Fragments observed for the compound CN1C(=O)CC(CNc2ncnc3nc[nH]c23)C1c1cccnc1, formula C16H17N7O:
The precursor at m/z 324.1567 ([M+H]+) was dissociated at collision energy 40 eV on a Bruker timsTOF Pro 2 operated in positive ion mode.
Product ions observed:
<118.0657, 11>;<130.0658, 14>;<132.0815, 8>;<146.0604, 11>;<148.0625, 100>;<177.1028, 32>;<297.1455, 9>;<307.1297, 16>
CCS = 176.2
